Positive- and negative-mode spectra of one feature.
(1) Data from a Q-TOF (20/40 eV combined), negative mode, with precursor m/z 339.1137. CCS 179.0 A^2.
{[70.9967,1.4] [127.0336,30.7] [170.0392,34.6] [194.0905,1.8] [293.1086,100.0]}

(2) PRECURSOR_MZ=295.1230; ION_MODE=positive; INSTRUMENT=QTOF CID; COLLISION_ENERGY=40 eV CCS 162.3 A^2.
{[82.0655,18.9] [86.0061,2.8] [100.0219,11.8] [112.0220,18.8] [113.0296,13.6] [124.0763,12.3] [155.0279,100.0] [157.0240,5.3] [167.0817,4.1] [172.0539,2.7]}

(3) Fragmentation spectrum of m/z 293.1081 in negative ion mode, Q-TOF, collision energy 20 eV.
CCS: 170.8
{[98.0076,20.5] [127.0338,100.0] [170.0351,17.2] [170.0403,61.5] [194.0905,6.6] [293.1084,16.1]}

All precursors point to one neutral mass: 294.1155 from 339.1137 as [M+HCOO]-, 294.1157 from 295.1230 as [M+H]+, 294.1154 from 293.1081 as [M-H]-.
formula: C13H18N4O2S
fragments: from the [M-H]- precursor, 170.0403 C6H8N3OS-; 127.0338 C5H7N2S-; 98.0076 C4H4NS-
smiles: Cc1ncsc1CNC(=O)NC(C)c1c(C)noc1C
